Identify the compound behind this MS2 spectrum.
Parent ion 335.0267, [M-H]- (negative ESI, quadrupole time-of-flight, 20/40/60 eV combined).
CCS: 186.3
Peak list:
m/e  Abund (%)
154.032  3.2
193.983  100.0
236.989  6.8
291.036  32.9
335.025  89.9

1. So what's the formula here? C15H13ClN2O3S
2. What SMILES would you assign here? O=C(O)C1CCN(C(=O)c2csc(-c3ccccc3Cl)n2)C1
